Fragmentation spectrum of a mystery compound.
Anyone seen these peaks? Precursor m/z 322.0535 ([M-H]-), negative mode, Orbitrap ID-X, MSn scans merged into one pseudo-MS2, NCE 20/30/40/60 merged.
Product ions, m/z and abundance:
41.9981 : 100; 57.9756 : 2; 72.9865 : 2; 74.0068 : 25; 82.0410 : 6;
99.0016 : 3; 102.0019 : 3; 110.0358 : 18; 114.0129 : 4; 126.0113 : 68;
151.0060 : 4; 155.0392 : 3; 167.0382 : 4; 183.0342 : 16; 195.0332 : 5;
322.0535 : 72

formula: C13H14ClN5OS
rdbe: 9
groups: urea, benzene ring, aryl chloride
smiles: Cc1nnc(N2CC(NC(=O)Nc3cccc(Cl)c3)C2)s1
